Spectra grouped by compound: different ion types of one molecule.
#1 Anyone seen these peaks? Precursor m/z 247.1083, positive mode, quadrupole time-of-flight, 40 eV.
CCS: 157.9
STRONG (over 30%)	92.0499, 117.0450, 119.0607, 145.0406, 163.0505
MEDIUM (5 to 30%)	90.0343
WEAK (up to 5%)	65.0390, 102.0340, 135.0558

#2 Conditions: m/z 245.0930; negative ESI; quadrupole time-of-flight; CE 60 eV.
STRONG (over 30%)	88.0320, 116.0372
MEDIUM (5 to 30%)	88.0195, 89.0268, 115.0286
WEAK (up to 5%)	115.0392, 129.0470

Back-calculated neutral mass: 246.1010 from 247.1083 as [M+H]+; 246.1003 from 245.0930 as [M-H]-.
Q: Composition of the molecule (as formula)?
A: C13H14N2O3
Q: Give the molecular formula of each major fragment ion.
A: from the [M+H]+ precursor, 163.0505 C8H7N2O2+, 145.0406 C8H5N2O+, 119.0607 C7H7N2+, 117.0450 C7H5N2+, 65.0390 C5H5+
Q: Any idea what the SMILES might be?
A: O=C(OCC1CCOC1)c1cccc2[nH]ncc12
